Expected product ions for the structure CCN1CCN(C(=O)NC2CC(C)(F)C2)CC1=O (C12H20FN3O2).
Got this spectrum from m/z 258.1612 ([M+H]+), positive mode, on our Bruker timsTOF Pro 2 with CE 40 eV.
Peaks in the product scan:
m/z 129.1028 | 13% "C6H13N2O+" / 127.0873 | 100% "C6H11N2O+" / 101.1083 | 10% "C5H13N2+" / 100.0766 | 9% "C5H10NO+" / 99.0928 | 16% "C5H11N2+" / 99.0554 | 3% "C4H7N2O+" / 82.0657 | 5% "C5H8N+" / 72.0818 | 5% "C4H10N+".
